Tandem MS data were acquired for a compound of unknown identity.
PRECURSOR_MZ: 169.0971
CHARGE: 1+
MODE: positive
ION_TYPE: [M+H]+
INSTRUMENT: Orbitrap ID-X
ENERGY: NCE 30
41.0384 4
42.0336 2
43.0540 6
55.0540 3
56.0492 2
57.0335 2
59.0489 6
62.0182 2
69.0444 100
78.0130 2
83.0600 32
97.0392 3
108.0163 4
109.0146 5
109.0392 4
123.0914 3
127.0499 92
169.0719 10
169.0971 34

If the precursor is [M+H]+, then M = 169.0971 - 1.0073 = 168.0898 Da.
Within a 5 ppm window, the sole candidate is C8H12N2O2 (error -0.3 ppm, RDBE 4).
Given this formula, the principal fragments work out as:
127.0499 C5H7N2O2+, loss of propene (C3H6)
83.0600 C4H7N2+, loss of C4H6O2
69.0444 C3H5N2+, loss of C5H8O2
59.0489 C3H7O+, loss of C5H6N2O
43.0540 C3H7+, loss of C5H6N2O2
Fragments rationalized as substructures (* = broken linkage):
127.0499 *C(C(=O)O)n1ccnc1
83.0600 *C(*)n1ccnc1
69.0444 *n1ccnc1
This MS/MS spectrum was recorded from CC(C)C(C(=O)O)n1ccnc1, which has the formula C8H12N2O2.
Caveat: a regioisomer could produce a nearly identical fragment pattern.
